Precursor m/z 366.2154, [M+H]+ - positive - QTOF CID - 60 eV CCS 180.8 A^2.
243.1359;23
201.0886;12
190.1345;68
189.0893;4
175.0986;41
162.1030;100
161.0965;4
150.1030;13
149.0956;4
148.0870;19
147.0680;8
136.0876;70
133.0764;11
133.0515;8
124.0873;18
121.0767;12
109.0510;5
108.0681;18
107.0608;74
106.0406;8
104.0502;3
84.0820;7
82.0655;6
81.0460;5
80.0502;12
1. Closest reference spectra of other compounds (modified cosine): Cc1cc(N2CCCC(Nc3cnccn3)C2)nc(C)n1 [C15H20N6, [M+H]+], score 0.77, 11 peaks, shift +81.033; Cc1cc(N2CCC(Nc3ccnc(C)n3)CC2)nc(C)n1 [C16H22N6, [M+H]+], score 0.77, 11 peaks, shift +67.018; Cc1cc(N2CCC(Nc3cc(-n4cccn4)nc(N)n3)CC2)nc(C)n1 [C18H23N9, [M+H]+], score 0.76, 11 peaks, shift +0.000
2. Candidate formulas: C15H32FN5S2 (-0.5 ppm), C18H23N9 (+1.3 ppm), C15H24FN9O (-1.8 ppm), C14H28FN5O5 (+1.9 ppm), C13H29FN7O2P (-6.3 ppm); 33 CHNOPSFCl formulas within 10 ppm
3. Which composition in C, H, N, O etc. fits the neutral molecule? C18H23N9
4. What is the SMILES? c1(N2CCCC(Nc3cc(-n4cccn4)nc(N)n3)C2)cc(C)nc(C)n1
